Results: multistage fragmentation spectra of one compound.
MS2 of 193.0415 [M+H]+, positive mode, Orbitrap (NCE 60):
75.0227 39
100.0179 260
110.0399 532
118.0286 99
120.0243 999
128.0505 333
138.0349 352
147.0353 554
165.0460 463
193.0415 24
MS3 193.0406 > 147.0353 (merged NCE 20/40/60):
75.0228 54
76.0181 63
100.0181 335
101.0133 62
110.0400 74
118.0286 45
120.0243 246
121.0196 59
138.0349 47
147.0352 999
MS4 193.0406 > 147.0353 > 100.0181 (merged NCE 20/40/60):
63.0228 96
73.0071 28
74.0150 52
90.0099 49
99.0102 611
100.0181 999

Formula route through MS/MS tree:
C9H6FN2O2+ -(CH2O2)-> C8H4FN2+ -(CH2FN)-> C7H2N+
Question: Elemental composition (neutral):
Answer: C9H5FN2O2
Question: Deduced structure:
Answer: O=C(O)c1ccnc2cc(F)cnc12
